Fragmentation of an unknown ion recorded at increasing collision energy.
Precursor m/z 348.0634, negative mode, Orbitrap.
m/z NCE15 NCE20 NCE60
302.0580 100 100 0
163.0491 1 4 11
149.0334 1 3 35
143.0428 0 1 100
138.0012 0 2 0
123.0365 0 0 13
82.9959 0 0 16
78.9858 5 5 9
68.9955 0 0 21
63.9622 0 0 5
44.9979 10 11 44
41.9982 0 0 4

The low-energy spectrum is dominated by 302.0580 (C12H11F3N3OS-), the high-energy spectrum by 143.0428 (C6H5F2N2-).
Name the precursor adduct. [M+HCOO]-
Q: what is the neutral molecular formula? C12H12F3N3OS
Structure, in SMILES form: Cc1cc(C(F)(F)F)nn1CC(=O)NCc1cccs1
